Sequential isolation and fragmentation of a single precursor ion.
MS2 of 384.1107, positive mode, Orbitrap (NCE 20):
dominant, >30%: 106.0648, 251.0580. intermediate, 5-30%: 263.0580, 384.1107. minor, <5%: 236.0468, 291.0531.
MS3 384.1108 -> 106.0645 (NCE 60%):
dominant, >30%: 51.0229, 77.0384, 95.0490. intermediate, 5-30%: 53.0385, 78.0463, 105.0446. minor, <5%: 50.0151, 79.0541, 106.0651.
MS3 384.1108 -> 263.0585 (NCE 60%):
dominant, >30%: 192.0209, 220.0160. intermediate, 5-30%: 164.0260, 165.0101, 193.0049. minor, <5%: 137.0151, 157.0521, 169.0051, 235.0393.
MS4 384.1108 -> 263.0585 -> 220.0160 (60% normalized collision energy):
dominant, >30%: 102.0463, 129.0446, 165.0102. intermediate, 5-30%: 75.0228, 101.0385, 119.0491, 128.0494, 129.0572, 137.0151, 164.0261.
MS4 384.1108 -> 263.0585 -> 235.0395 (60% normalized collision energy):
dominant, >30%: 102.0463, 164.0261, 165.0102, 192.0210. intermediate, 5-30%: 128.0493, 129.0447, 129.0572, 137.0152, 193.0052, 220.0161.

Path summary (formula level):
C20H19ClN3O3+ -(C13H11ClN2O3)-> C7H8N+
C20H19ClN3O3+ -(C7H7NO)-> C13H12ClN2O2+ -(C2H5N)-> C11H7ClNO2+
C20H19ClN3O3+ -(C7H7NO)-> C13H12ClN2O2+ -(CH2N)-> C12H10ClNO2+
So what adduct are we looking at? [M+H]+. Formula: C20H18ClN3O3. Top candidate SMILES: COc1ccc(-c2ccc(C=NNC(=O)CNc3ccccc3)o2)cc1Cl.
